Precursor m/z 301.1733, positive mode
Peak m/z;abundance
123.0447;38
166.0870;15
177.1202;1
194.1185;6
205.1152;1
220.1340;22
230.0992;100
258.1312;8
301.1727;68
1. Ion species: [M+H]+
2. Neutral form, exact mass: 300.1649
3. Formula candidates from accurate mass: C12H23F3N2O3 (-0.2 ppm), C17H26ClFO (+1.3 ppm), C15H22F2N2O2 (+3.6 ppm), C10H23ClF2N6 (+6.5 ppm); 23 CHNOPSFCl formulas within 10 ppm
4. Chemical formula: C15H22F2N2O2
5. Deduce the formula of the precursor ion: C15H23F2N2O2+
6. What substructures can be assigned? amide; tertiary amine; piperazine; furan
7. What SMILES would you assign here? CCC1CN(C(=O)c2occ(C)c2C)CCN1CC(F)F
8. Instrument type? Bruker timsTOF Pro 2
9. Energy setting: 20 eV
10. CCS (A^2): 170.6
